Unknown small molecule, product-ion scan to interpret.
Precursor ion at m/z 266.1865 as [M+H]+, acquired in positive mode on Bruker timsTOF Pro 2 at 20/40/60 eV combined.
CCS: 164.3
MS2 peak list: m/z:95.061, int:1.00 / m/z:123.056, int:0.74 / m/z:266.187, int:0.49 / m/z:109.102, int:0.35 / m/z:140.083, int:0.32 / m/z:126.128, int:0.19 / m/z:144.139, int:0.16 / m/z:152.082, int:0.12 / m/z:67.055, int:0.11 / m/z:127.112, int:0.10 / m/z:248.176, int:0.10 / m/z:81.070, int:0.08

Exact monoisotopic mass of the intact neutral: 265.1790. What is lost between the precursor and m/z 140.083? C8H14O. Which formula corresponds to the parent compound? C14H23N3O2. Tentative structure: CC(C)C1OCCC1CNC(=O)Cc1cnn(C)c1. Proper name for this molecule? 2-(1-methyl-1H-pyrazol-4-yl)-N-{[(2R,3R)-2-(propan-2-yl)oxolan-3-yl]methyl}acetamide.
